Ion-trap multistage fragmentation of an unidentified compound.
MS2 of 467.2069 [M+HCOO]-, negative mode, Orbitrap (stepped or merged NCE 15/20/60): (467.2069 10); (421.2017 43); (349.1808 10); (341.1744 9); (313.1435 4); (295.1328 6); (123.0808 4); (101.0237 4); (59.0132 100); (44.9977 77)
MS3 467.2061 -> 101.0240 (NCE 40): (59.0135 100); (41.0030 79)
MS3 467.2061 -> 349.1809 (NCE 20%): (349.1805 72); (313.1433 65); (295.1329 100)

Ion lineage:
C24H32FO8- -(C20H27FO5)-> C4H5O3-
C24H32FO8- -(CH7FO5)-> C23H25O3-
Q: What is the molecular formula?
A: C23H31FO6
Q: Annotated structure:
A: CC(=O)OCC(=O)C1(O)CCC2C3CCC4=CC(=O)CCC4(C)C3(F)C(O)CC21C
Q: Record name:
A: Fludrocortisone acetate
